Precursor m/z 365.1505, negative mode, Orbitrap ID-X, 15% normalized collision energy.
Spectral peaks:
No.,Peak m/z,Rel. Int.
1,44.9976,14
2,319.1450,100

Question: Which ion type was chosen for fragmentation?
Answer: [M+HCOO]-
Question: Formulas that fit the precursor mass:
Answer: C20H20N2O2 (-0.6 ppm), C12H22ClFN6O (-1.5 ppm), C17H21FN2O3 (-4.1 ppm); 18 CHNOPSFCl formulas within 5 ppm
Question: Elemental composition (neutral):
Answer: C20H20N2O2
Question: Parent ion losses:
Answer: CH2O2 (formic acid from the adduct) to 319.1450
Question: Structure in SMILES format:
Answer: O=C(CCC(=O)c1ccccc1)NCCc1c[nH]c2ccccc12
